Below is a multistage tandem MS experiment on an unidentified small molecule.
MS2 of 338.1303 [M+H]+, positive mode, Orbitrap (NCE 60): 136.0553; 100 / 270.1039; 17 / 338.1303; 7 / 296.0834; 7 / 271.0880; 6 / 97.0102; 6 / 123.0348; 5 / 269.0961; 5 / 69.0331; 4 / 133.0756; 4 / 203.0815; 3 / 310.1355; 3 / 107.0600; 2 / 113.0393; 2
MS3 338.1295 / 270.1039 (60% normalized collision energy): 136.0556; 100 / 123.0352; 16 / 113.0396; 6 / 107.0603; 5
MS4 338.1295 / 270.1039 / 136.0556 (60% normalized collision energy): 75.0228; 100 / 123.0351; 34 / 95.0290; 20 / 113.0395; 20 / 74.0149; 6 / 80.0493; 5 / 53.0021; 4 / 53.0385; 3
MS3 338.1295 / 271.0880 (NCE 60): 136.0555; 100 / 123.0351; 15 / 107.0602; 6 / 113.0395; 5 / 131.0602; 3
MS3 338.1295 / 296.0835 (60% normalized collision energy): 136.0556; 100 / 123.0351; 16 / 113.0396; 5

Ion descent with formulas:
C19H17FN3O2+, minus C4H4O gives C15H13FN3O+
C19H17FN3O2+, minus C3H6 gives C16H11FN3O2+
Q: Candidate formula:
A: C19H16FN3O2
Q: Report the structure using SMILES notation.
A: Cc1nc2ccc(NC(=O)C3CC3)cc2c(=O)n1-c1ccc(F)cc1
